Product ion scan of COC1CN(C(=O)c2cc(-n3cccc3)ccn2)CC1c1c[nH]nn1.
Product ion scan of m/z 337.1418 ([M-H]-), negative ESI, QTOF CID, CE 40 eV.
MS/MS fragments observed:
large (30-100%) at m/z 305.116 [C16H13N6O-] 263.094 250.102 249.115 118.041 [C6H4N3-] 105.046 [C6H5N2-].
medium (5-30%) at m/z 236.083 [C14H10N3O-] 222.104 [C14H12N3-] 210.067 [C12H8N3O-] 168.056 [C10H6N3-] 157.077 [C10H9N2-] 143.061 [C9H7N2-] 133.051 [C6H5N4-] 133.040 [C7H5N2O-] 123.043 106.042 [C5H4N3-].
CCS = 180.0
